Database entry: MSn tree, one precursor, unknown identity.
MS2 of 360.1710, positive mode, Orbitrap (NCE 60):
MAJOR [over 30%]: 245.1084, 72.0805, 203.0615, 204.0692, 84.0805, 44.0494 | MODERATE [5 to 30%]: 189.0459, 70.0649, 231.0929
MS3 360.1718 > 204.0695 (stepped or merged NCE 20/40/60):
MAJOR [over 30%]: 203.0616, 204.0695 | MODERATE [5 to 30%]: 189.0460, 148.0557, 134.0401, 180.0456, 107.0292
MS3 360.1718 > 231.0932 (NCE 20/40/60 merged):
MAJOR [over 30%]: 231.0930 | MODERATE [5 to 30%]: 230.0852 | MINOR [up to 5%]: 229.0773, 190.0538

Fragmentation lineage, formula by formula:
C19H23FN3O3+ -(C8H14NO2)-> C11H9FN2O+
C19H23FN3O3+ -(C6H11NO2)-> C13H12FN2O+
adduct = [M+H]+
formula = C19H22FN3O3
smiles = CCN1CCN(c2cc3c(cc2F)c(=O)c(C(=O)O)cn3C2CC2)CC1
name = Enrofloxacin
